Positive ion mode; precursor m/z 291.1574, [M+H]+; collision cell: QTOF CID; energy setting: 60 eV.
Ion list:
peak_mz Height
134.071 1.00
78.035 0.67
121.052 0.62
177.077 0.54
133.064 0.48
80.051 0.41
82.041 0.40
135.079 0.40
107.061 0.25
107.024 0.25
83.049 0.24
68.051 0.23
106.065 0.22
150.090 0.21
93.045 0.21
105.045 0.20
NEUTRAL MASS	290.1491
FORMULA	C13H18N6O2
SMILES	COCc1nc2n(n1)CCCC2Nc1nc(C2CC2)no1
